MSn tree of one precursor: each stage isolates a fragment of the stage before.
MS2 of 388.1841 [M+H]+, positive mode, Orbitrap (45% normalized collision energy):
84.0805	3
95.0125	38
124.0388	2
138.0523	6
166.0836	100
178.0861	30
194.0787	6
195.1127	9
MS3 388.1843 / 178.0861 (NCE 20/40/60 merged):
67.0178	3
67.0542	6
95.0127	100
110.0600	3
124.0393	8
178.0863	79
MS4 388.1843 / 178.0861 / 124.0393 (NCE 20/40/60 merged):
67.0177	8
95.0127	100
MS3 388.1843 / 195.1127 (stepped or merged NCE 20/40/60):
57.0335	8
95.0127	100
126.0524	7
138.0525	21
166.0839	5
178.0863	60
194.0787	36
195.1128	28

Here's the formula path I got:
C18H25F3N3O3+, minus C8H13F3N2O gives C10H12NO2+, minus C4H6 gives C6H6NO2+
C18H25F3N3O3+, minus C8H10F3NO gives C10H15N2O2+
{"formula": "C18H24F3N3O3", "smiles": "O=C(NC1CCN(C(=O)c2ccoc2)CC1)C1CCCN(CC(F)(F)F)C1"}
